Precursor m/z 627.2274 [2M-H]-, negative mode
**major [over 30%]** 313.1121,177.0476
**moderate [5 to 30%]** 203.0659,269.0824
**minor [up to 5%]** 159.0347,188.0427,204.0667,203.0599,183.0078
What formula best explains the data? C16H15FN4O2
Which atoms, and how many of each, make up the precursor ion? C32H29F2N8O4-
MS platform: Bruker timsTOF Pro 2
Which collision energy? stepped 20/40/60 eV
CCS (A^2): 233.4
